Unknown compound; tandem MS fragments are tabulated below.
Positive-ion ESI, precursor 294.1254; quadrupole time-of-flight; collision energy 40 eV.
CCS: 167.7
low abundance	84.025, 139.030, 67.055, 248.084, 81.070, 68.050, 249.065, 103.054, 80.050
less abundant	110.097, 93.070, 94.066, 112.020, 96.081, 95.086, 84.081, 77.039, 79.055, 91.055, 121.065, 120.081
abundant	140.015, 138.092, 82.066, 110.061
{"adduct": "[M+H]+", "neutral_mass": "293.1176", "fragments": "140.015 C6H3FNO2+; 138.092 C8H12NO+; 82.066 C5H8N+", "diagnostic_ions": "84.081 = tetrahydropyridinium (piperidine type)", "formula": "C14H16FN3O3", "groups": "amide; lactam; phenol; pyridine; aryl fluoride", "smiles": "O=C1CCC(NC(=O)c2cc(F)cnc2O)C2(CCC2)N1"}
